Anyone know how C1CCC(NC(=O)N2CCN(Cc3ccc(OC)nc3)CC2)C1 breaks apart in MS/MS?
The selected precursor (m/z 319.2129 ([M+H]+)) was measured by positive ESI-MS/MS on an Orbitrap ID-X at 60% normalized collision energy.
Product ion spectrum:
over 30%:
122.0596
5 to 30%:
53.0383 94.0648
up to 5%:
67.0539
